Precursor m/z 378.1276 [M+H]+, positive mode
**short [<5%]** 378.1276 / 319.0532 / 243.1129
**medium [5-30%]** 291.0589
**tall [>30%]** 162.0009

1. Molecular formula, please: C21H19N3O2S
2. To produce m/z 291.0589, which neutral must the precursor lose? C4H9NO
3. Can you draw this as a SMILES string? CC(C)NC(=O)Cn1cc(C(=O)c2cc3cccnc3s2)c2ccccc21
4. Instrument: Orbitrap ID-X
5. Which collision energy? NCE 30
